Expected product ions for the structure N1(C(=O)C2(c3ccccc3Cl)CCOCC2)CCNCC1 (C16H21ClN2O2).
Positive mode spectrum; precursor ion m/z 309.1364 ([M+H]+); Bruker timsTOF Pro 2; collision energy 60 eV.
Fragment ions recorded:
• 89.0390 [55] [C7H5+]
• 103.0550 [187] [C8H7+]
• 115.0549 [259] [C9H7+]
• 116.0624 [204] [C9H8+]
• 125.0161 [999] [C7H6Cl+]
• 128.0628 [67] [C10H8+]
• 129.0707 [223] [C10H9+]
• 130.0783 [243] [C10H10+]
• 139.0317 [85] [C8H8Cl+]
• 141.0707 [157] [C11H9+]
• 142.0784 [196] [C11H10+]
• 151.0316 [54] [C9H8Cl+]
Ion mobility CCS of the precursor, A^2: 160.9
